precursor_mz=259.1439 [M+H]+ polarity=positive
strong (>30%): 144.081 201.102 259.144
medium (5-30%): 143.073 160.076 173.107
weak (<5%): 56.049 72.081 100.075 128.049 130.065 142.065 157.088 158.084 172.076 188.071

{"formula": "C15H18N2O2", "fragments": "201.102 C12H13N2O+, 173.107 C11H13N2+, 144.081 C10H10N+, 143.073 C10H9N+", "rdbe": "8", "smiles": "Cc1cc(C(=O)N(C)C(C)CO)c2ccccc2n1", "instrument": "Orbitrap ID-X", "collision_energy": "merged NCE 20/45/60"}
